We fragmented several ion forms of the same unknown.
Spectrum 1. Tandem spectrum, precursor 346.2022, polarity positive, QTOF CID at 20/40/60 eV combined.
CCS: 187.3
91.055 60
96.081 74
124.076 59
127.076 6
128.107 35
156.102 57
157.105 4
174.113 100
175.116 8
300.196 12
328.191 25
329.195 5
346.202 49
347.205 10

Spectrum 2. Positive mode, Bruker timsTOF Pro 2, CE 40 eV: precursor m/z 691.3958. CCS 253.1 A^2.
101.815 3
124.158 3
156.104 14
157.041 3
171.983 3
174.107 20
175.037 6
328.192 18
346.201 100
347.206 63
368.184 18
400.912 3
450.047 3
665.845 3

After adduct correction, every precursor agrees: 345.1949 from 346.2022 as [M+H]+; 345.1943 from 691.3958 as [2M+H]+.
{"formula": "C20H27NO4", "fragments": "from the [M+H]+ precursor, 174.113 C8H16NO3+, 156.102 C8H14NO2+, 124.076 C7H10NO+, 96.081 C6H10N+, 91.055 C7H7+", "smiles": "COCC1(C(=O)O)CCCN(C(=O)CC2CC(c3ccccc3)C2)C1"}
